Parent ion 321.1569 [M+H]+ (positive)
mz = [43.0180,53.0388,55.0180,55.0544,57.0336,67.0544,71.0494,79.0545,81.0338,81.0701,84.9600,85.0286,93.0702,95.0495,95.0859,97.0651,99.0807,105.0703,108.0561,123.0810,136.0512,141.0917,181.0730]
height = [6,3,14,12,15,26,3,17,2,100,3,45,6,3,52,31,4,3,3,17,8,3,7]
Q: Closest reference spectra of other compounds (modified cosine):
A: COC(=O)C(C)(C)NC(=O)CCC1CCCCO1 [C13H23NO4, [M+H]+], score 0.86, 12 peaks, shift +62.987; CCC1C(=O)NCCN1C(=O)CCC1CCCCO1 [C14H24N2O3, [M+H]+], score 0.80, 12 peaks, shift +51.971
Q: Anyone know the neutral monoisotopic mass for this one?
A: 320.1485
Q: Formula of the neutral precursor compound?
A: C15H20N4O4
Q: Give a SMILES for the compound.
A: Cn1ncc2c(=O)[nH]c(COC(=O)CCC3CCCCO3)nc21
Q: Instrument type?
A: Orbitrap ID-X
Q: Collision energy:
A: NCE 60%
